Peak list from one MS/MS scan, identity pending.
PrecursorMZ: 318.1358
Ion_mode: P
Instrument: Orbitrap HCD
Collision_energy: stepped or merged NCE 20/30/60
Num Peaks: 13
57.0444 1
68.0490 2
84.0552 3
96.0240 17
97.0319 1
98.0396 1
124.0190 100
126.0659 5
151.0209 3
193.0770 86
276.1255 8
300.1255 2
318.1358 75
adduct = [M+H]+
formula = C15H16FN5O2
smiles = CC(=O)Nc1cnn(C2CCN(C(=O)c3ccncc3F)C2)c1
